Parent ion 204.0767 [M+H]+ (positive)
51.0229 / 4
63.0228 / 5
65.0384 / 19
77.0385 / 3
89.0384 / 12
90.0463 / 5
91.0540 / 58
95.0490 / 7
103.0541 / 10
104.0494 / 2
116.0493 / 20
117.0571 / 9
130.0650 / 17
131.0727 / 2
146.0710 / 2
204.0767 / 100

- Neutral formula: C10H9N3O2
- Tentative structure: O=C(O)Cn1cc(-c2ccccc2)nn1
- Compound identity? 2-(4-phenyl-1H-1,2,3-triazol-1-yl)acetic acid
- Instrument: Orbitrap ID-X, MSn scans merged into one pseudo-MS2
- CE: stepped or merged NCE 20/40/45/60
